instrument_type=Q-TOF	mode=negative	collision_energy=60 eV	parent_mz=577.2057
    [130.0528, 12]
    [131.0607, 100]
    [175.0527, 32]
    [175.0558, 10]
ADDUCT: [2M-H]-
FORMULA: C14H15N3O4
PRECURSOR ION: C28H29N6O8-
FRAGMENTS: 131.0607 C8H7N2-, 130.0528 C5H8NO3-
RDBE: 9
GROUPS: carboxylic acid, amide, benzene ring, morpholine, pyrazole
SMILES: O=C(O)C1COCCN1C(=O)Cn1ncc2ccccc21
